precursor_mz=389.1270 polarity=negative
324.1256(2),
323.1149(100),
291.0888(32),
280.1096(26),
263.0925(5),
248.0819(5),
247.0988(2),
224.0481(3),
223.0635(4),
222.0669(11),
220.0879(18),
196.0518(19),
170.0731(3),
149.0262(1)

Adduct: [M+HCOO]-
Formula: C17H17FN4O3
Precursor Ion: C18H18FN4O5-
Fragments: 323.1149 C17H15N4O3-, 291.0888 C16H11N4O2-, 280.1096 C16H14N3O2-, 220.0879 C14H10N3-, 196.0518 C11H6N3O-
Smiles: COC1CC(C(N)=O)N(C(=O)c2ccc(-c3cncnc3)cc2F)C1
Name: (2S,4S)-1-[2-fluoro-4-(pyrimidin-5-yl)benzoyl]-4-methoxypyrrolidine-2-carboxamide
Instrument: Bruker timsTOF Pro 2
Collision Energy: stepped 20/40/60 eV
Ccs: 198.9
